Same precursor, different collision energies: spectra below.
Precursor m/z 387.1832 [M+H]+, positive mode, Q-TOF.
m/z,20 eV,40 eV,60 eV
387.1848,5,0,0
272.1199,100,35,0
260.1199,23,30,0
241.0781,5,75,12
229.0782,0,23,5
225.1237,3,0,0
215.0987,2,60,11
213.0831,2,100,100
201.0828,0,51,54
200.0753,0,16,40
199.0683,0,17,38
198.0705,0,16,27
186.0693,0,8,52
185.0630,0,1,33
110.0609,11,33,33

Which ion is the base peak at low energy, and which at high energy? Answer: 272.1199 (C15H15FN3O+) and 213.0831 (C13H10FN2+), respectively.
Q: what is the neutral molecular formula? C20H23FN4O3. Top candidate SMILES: CN1C(=O)CC(CNC(=O)C2CCCO2)C1c1cnn(-c2ccc(F)cc2)c1.
